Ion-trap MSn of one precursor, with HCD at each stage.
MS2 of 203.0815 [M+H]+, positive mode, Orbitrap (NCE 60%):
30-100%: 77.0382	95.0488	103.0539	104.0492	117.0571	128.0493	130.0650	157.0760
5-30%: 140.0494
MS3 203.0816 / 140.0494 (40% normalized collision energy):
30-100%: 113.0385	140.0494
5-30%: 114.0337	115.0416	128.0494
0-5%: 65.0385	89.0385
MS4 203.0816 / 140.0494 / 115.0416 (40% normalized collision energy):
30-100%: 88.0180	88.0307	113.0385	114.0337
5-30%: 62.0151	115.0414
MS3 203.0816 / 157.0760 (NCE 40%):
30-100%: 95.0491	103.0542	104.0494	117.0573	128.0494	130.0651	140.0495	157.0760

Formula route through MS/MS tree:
C11H11N2O2+, minus CH5NO2 gives C10H6N+, minus C2H gives C8H5N+
C11H11N2O2+, minus CH2O2 gives C10H9N2+
{"formula": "C11H10N2O2", "smiles": "c1ccccc1-n1cc(CC(=O)O)cn1"}
